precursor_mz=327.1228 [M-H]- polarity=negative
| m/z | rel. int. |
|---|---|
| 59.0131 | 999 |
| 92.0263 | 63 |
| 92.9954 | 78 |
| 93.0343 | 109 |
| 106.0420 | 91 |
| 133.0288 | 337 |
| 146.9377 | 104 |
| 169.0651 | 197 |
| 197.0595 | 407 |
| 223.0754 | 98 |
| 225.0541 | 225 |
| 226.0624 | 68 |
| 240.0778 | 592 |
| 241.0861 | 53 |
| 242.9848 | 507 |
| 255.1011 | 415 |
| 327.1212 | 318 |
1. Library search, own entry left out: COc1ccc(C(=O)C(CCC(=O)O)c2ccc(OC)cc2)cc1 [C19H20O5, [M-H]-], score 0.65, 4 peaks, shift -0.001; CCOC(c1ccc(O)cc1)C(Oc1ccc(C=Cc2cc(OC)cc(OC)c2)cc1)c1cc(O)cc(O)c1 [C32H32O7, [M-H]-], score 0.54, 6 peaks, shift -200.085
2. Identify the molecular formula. C19H20O5
3. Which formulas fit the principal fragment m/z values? 255.1011 C16H15O3-; 240.0778 C15H12O3-; 133.0288 C8H5O2-; 93.0343 C6H5O-; 59.0131 C2H3O2-
4. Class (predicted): Phenylpropanoids and polyketides > Stilbenes
5. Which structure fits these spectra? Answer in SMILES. COc1ccccc1C(=O)C(CCC(=O)O)c1ccccc1OC
6. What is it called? 4,5-bis(2-methoxyphenyl)-5-oxopentanoic acid
7. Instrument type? Orbitrap ID-X, MSn scans merged into one pseudo-MS2
8. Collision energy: merged NCE 20/30/40/60
